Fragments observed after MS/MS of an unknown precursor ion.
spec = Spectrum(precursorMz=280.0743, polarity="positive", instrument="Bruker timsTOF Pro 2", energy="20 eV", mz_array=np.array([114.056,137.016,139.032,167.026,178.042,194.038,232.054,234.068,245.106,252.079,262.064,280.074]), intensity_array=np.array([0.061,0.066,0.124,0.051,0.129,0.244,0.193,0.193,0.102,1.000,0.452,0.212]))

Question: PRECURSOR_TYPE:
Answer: [M+H]+
Question: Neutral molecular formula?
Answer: C14H14ClNO3
Question: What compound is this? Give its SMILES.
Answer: O=C(O)C1CCN(C(=O)C2Cc3ccc(Cl)cc32)C1
